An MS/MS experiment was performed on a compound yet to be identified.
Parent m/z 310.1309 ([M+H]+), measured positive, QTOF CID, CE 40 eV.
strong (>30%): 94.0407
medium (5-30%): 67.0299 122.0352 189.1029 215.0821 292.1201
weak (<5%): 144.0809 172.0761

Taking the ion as [M+H]+, the neutral mass is 310.1309 - 1.0073 = 309.1236 Da.
Within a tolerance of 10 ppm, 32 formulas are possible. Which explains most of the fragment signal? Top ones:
C13H16FN5O3 -0.3 ppm, 100%
C14H20N3O3P -2.0 ppm, 100%
C16H15N5O2 +3.4 ppm, 100%
Tie-break: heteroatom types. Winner C16H15N5O2 (+3.4 ppm, RDBE 12); runner-up C13H16FN5O3 needs more element kinds.
The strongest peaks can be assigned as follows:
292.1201 C16H14N5O+, loss of water (H2O)
215.0821 C12H11N2O2+, loss of C4H5N3
189.1029 C11H13N2O+, loss of C5H3N3O
122.0352 C5H4N3O+, loss of C11H12N2O
94.0407 C4H4N3+, loss of C12H12N2O2
These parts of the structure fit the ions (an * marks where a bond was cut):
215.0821 *C(=O)Nc1ccc(C)c(-c2nc(C)co2)c1
189.1029 *Nc1ccc(C)c(-c2nc(C)co2)c1
122.0352 *C(=O)c1nccnc1N
94.0407 *c1nccnc1N
Final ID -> Cc1coc(-c2cc(NC(=O)c3nccnc3N)ccc2C)n1 | C16H15N5O2
